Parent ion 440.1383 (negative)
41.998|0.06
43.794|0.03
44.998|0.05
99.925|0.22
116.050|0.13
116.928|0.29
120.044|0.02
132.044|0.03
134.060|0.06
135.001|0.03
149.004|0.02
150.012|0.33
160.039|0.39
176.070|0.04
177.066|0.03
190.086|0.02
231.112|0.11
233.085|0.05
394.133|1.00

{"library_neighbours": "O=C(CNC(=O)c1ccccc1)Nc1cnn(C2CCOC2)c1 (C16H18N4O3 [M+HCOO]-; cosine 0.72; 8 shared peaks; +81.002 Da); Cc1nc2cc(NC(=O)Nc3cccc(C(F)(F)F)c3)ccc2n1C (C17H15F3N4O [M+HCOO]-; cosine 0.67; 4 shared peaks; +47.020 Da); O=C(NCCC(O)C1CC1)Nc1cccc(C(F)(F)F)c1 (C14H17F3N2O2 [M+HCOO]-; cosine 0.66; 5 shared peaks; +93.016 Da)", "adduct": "[M+HCOO]-", "formula": "C20H21N5O2S", "precursor_ion": "C21H22N5O4S-", "fragments": "394.133 C20H20N5O2S-; 150.012 C6H4N3S-; 134.060 C8H8NO-; 116.050 C8H6N-; 41.998 CNO-", "smiles": "O=C(CNC(=O)c1ccccc1)NC1CCN(c2nc3cccnc3s2)CC1", "instrument": "Orbitrap ID-X, MSn scans merged into one pseudo-MS2", "collision_energy": "stepped or merged NCE 15/20/40/60"}
